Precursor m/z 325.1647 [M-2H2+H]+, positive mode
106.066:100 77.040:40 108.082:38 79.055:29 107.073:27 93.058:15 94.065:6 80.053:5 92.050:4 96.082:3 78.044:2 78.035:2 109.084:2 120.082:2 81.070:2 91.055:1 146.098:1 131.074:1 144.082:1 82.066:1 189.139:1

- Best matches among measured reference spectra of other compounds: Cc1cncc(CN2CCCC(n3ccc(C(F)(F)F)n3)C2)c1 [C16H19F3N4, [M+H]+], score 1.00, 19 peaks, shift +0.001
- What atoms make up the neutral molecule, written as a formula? C18H24N4O2
- Functional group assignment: methoxy; tertiary amine; benzene ring
- Inferred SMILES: COc1ccc(CN2CCCN(c3nnc(C4CC4)o3)CC2)cc1
- MS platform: Bruker timsTOF Pro 2
- Collision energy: 60 eV
- CCS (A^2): 169.1
